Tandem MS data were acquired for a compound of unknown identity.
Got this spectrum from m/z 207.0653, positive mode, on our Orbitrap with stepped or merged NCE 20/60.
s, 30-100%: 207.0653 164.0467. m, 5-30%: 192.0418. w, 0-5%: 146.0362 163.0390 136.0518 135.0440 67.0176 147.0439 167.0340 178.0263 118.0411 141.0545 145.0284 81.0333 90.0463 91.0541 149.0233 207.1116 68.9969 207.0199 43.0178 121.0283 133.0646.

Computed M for [M+H]+: 207.0653 - 1.0073 = 206.0580
With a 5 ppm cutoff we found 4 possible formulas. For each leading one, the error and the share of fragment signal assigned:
C11H10O4 +0.6 ppm, 100%
C9H12F2OS +1.6 ppm, 81%
C6H11ClN4O2 +4.7 ppm, 5%
C8H11FO5 -5.0 ppm, 6%
A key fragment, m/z 146.0362, matches C9H6O2+ derived from C11H10O4 and has no counterpart in C9H12F2OS.
The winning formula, C11H10O4, shows a +0.6 ppm deviation and RDBE 7.
Sub-formulas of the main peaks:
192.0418 C10H8O4+, loss of a methyl radical (CH3)
164.0467 C9H8O3+, loss of C2H3O
163.0390 C9H7O3+, loss of C2H4O
146.0362 C9H6O2+, loss of C2H5O2
Assign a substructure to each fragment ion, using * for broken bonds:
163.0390 *c1cc(O)c2c(=O)cc(*)oc2c1
NP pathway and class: Polyketides / Chromanes / Chromones
Found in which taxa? Syzygium aromaticum, Harrisonia perforata and 2 more
We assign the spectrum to Eugenin, formula C11H10O4, SMILES COc1cc(O)c2c(=O)cc(C)oc2c1.
